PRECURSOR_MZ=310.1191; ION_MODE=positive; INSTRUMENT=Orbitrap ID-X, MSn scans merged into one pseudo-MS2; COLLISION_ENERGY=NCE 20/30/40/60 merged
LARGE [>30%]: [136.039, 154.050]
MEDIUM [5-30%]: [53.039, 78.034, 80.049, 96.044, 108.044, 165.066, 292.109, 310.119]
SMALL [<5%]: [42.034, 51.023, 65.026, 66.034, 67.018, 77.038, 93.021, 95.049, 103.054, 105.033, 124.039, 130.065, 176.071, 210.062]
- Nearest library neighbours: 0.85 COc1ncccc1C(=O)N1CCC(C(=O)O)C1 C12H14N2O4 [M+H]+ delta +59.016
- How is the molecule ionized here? [M+H]+
- Formulas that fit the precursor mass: C12H18F3N3OS (-1.4 ppm), C17H15N3O3 (+1.6 ppm), C15H20NO4P (-3.8 ppm), C12H16ClN7O (+4.3 ppm); 20 CHNOPSFCl formulas within 5 ppm
- Which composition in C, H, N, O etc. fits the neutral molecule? C17H15N3O3
- What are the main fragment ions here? 292.109 C17H14N3O2+; 165.066 C8H9N2O2+; 136.039 C7H6NO2+; 108.044 C6H6NO+; 96.044 C5H6NO+; 80.049 C5H6N+; 78.034 C5H4N+
- Which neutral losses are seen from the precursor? H2O (water) to 292.109
- Best-matching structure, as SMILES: Cn1cccc(C(=O)NCc2cc(-c3ccccc3)on2)c1=O
